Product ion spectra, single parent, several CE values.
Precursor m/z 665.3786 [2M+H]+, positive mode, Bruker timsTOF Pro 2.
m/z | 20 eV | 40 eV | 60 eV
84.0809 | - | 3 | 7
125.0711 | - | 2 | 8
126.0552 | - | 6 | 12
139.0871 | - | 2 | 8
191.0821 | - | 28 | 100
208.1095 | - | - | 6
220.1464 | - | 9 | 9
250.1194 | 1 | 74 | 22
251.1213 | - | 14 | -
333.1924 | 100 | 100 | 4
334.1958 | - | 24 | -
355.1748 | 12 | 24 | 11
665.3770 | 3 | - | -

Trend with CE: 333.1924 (C17H25N4O3+) dominant early, 191.0821 (C10H11N2O2+) dominant late.
Write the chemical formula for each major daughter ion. 333.1924 C17H25N4O3+, 191.0821 C10H11N2O2+, 126.0552 C6H8NO2+. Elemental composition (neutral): C17H24N4O3. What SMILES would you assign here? CC(=O)N1CC(C(=O)N2CCCCC2c2nnc(C3CCC3)o2)C1.
